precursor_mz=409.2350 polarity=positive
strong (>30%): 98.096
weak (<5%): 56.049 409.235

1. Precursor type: [M+H]+
2. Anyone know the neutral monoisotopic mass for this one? 408.2274
3. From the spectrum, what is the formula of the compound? C22H28N6O2
4. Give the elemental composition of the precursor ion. C22H29N6O2+
5. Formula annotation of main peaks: 98.096 C6H12N+
6. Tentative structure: CC(=O)N1CCC(c2nc(-c3ccc4c(c3)ncn4CCN3CCCC3)no2)CC1
7. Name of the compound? 1-[4-(3-{1-[2-(PYRROLIDIN-1-YL)ETHYL]-1H-1,3-BENZODIAZOL-5-YL}-1,2,4-OXADIAZOL-5-YL)PIPERIDIN-1-YL]ETHAN-1-ONE
8. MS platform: Orbitrap ID-X
9. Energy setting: NCE 30
